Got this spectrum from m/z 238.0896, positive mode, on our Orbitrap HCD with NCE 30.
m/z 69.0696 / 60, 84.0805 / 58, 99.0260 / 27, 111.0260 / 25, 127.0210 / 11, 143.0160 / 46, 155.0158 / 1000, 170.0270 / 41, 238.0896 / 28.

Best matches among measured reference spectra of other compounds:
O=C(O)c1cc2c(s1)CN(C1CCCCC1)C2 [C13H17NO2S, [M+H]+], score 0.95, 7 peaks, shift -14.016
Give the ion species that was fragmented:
[M+H]+
Elemental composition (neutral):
C12H15NO2S
Fragment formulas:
155.0158 C7H7O2S+, 84.0805 C5H10N+, 69.0696 C5H9+
Proposed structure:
O=C(O)c1cc2c(s1)CN(C1CCCC1)C2
